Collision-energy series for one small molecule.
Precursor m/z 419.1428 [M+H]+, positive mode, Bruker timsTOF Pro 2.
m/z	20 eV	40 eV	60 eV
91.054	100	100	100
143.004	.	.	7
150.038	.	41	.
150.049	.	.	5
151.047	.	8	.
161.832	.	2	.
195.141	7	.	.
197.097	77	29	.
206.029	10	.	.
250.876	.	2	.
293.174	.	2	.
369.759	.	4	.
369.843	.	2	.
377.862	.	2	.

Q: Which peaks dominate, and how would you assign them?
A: 206.029 C10H8NO2S+; 197.097 C14H13O+; 150.038 C8H8NS+; 91.054 C7H7+
Q: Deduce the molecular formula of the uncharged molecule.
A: C24H22N2O3S
Q: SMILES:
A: O=C(CN1C(=O)CSc2ccccc21)NCc1ccc(OCc2ccccc2)cc1
